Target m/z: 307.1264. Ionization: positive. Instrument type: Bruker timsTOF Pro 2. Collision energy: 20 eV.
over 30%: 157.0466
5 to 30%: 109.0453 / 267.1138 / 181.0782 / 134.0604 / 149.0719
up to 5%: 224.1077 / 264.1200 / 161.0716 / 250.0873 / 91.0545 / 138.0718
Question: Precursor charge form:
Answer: [M+H]+
Question: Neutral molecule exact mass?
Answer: 306.1180
Question: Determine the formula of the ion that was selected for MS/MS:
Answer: C16H17F2N2O2+
Question: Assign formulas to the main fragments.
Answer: 267.1138 C16H15N2O2+, 157.0466 C8H7F2O+, 109.0453 C7H6F+
Question: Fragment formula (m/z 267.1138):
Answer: C16H15N2O2+
Question: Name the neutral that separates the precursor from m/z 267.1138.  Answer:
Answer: F2H2
Question: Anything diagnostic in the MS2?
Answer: 91.0545 = benzyl/tropylium
Question: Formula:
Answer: C16H16F2N2O2
Question: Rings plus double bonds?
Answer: 9
Question: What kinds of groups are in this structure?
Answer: amide; aniline nitrogen; benzene ring
Question: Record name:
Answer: 5-({[2-(difluoromethoxy)phenyl]methyl}amino)-2-methylbenzamide
Question: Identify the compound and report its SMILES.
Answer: Cc1ccc(NCc2ccccc2OC(F)F)cc1C(N)=O
